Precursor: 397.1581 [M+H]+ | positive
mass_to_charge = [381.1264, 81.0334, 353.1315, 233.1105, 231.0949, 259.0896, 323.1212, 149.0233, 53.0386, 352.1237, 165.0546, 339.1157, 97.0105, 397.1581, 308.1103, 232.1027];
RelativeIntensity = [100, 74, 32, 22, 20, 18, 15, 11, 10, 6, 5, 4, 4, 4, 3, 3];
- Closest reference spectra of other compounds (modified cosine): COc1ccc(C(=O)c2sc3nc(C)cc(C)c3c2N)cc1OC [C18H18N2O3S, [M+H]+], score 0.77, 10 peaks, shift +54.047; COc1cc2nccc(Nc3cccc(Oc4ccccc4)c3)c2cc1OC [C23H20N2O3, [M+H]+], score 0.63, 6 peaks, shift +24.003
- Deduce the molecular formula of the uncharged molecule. C22H24N2O3S
- Assign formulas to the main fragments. 381.1264 C21H21N2O3S+; 353.1315 C20H21N2O2S+; 233.1105 C13H17N2S+
- Functional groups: ketone; methoxy; benzene ring; pyridine; thiophene
- SMILES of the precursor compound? CCC1CCc2nc3sc(C(=O)c4cc(OC)ccc4OC)c(N)c3cc2C1
- MS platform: Orbitrap ID-X
- Collision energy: 60% (normalized)
